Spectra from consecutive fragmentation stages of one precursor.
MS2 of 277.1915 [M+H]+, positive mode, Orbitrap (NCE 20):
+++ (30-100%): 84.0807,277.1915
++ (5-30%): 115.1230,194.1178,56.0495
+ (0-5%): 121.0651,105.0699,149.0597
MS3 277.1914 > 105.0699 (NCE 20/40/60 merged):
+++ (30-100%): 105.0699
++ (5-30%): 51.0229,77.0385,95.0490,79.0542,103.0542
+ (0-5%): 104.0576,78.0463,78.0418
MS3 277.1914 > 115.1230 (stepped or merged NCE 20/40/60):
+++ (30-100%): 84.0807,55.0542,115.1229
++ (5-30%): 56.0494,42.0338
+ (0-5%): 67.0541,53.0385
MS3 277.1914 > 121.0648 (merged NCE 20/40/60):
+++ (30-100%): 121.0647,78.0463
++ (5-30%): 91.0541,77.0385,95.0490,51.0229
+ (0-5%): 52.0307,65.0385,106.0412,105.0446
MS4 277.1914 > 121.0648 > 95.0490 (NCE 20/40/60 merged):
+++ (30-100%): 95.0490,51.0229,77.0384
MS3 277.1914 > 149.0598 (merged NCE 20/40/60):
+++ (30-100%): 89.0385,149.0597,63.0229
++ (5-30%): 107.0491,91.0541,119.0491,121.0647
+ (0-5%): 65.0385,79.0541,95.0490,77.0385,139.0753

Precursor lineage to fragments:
C16H25N2O2+ -(C8H16N2O2)-> C8H9+
C16H25N2O2+ -(C10H10O2)-> C6H15N2+
C16H25N2O2+ -(C8H16N2O)-> C8H9O+ -(C2H2)-> C6H7O+
C16H25N2O2+ -(C7H16N2)-> C9H9O2+
Question: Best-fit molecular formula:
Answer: C16H24N2O2
Question: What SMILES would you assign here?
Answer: COc1ccc(CCC(=O)N(C)C2CCNCC2)cc1
